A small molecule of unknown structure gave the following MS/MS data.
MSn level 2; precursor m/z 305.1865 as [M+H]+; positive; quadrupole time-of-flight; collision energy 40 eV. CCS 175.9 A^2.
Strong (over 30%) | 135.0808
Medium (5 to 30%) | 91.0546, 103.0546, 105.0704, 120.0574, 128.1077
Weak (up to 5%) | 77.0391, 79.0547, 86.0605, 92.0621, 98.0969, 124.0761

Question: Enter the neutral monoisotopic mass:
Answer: 304.1787
Question: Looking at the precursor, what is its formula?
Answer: C17H25N2O3+
Question: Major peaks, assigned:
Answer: 135.0808 C9H11O+, 120.0574 C8H8O+, 105.0704 C8H9+
Question: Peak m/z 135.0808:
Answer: C9H11O+
Question: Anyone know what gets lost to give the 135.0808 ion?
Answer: C8H14N2O2
Question: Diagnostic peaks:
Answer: 91.0546 = benzyl/tropylium; 77.0391 = phenyl
Question: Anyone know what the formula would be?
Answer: C17H24N2O3
Question: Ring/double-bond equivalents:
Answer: 7
Question: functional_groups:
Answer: methoxy; urea; benzene ring; morpholine
Question: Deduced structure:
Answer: COc1cc(CNC(=O)N2CCOCC2C2CC2)ccc1C
Question: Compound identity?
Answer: 3-cyclopropyl-N-[(3-methoxy-4-methylphenyl)methyl]morpholine-4-carboxamide
